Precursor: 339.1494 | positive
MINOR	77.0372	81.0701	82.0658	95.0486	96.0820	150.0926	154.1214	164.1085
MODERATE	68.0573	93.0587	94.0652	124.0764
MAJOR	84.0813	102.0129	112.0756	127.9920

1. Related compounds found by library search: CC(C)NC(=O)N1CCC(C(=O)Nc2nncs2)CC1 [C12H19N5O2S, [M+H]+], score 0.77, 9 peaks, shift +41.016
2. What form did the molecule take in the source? [M+H]+
3. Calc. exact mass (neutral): 338.1413
4. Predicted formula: C15H22N4O3S
5. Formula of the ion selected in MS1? C15H23N4O3S+
6. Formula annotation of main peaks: 127.9920 C3H2N3OS+; 124.0764 C7H10NO+; 112.0756 C6H10NO+; 102.0129 C2H4N3S+; 94.0652 C6H8N+; 93.0587 C6H7N+; 84.0813 C5H10N+; 82.0658 C5H8N+
7. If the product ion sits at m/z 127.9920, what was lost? C12H21NO2
8. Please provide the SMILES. COC1(CC(=O)N2CCC(C(=O)Nc3nncs3)CC2)CCC1
9. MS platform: Bruker timsTOF Pro 2
10. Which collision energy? 60 eV
11. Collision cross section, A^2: 258.2
